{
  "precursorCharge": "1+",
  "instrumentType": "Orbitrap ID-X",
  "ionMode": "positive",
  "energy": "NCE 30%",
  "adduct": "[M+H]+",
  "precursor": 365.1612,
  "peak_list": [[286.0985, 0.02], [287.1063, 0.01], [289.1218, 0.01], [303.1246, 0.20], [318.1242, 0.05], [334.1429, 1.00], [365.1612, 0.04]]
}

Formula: C20H20N4O3
Class: Organoheterocyclic compounds > Furans > Diphenylfurans
Groups: benzene ring, furan
Smiles: CON=C(N)c1ccc(-c2ccc(-c3ccc(C(N)=NOC)cc3)o2)cc1
